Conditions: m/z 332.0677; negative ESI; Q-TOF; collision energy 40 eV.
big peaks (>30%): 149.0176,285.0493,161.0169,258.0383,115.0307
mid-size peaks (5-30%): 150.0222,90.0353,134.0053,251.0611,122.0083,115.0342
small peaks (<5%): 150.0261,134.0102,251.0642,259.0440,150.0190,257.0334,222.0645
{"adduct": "[M-H]-", "neutral_mass": "333.0747", "formula": "C16H13F2N3OS", "fragments": "150.0261 C7H6N2S-, 149.0176 C7H5N2S-, 134.0053 C7HFNO-", "smiles": "Cc1cc(F)c(C(=O)N2CCc3c(sc(N)c3C#N)C2)cc1F"}
